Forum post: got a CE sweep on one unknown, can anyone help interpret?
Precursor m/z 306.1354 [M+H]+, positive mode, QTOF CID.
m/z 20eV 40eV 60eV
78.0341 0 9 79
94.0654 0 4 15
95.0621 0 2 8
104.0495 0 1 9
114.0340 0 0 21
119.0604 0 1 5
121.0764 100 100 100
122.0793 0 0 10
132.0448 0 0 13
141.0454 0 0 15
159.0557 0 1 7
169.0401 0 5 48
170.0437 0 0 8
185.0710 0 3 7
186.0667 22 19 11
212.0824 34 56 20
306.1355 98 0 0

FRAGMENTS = 212.0824 C12H10N3O+, 186.0667 C10H8N3O+, 169.0401 C10H5N2O+, 141.0454 C9H5N2+, 121.0764 C7H9N2+, 78.0341 C5H4N+
FORMULA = C17H15N5O
SMILES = c1ccc(NCCNc2ncnc3c2oc2ccccc23)nc1
